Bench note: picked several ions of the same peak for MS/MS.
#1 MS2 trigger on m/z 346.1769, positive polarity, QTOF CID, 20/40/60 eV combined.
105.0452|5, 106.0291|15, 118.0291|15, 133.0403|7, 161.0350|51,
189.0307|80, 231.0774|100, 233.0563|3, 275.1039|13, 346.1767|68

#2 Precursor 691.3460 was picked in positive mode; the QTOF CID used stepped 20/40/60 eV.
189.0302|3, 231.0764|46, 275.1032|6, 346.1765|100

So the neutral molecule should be 345.1696 from 346.1769 as [M+H]+, 345.1694 from 691.3460 as [2M+H]+.
Q: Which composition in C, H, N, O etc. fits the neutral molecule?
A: C18H23N3O4
Q: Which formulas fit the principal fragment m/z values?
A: from the [2M+H]+ precursor, 346.1765 C18H24N3O4+, 275.1032 C14H15N2O4+, 231.0764 C12H11N2O3+, 189.0302 C9H5N2O3+
Q: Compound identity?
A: 7-(2-ethylmorpholine-4-carbonyl)-3-(propan-2-yl)-1,2,3,4-tetrahydroquinazoline-2,4-dione
Q: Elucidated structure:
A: CCC1CN(C(=O)c2ccc3c(=O)n(C(C)C)c(=O)[nH]c3c2)CCO1
